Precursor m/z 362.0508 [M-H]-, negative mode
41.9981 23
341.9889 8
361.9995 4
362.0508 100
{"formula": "C16H18BrN3O2", "fragments": "41.9981 CNO-", "smiles": "CC(C)CN1CC2=C(C1=O)C(c1ccc(Br)cc1)NC(=O)N2", "instrument": "Orbitrap ID-X", "collision_energy": "NCE 20%"}
